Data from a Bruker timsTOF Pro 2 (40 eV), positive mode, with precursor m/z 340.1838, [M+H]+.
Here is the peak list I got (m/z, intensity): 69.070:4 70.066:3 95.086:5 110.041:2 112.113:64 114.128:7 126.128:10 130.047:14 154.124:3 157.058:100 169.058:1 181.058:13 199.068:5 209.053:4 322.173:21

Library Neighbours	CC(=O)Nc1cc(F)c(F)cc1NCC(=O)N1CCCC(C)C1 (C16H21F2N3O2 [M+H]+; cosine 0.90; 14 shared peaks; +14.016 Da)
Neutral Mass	339.1758
Formula	C17H23F2N3O2
Fragments	322.173 C17H22F2N3O+, 157.058 C7H7F2N2+, 112.113 C7H14N+
Smiles	CC(=O)Nc1cc(F)c(F)cc1NCC(=O)N1C(C)CCCC1C
